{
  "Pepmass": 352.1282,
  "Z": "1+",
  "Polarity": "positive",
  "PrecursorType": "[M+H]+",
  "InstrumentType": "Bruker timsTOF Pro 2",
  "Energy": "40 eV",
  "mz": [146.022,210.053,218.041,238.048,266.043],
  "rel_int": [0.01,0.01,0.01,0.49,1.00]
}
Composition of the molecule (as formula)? C17H16F3N3O2
Which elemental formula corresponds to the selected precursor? C17H17F3N3O2+
Substructures: amide, primary amine, benzene ring, pyridine, pyrrolidine, trifluoromethyl
Compound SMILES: NC1CCN(C(=O)c2ccc(Oc3ccc(C(F)(F)F)cn3)cc2)C1
